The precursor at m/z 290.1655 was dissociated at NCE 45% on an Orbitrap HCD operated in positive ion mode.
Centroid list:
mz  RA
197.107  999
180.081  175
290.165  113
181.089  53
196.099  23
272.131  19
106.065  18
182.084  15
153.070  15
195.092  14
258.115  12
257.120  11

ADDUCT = [M+H]+
NEUTRAL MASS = 289.1579
PRECURSOR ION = C19H20N3+
FRAGMENTS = 197.107 C13H13N2+, 181.089 C13H11N+, 180.081 C13H10N+
FORMULA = C19H19N3
RDBE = 12
CLASS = Triphenyl compounds
GROUPS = aniline nitrogen, benzene ring
SMILES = Nc1ccc(C(c2ccc(N)cc2)c2ccc(N)cc2)cc1
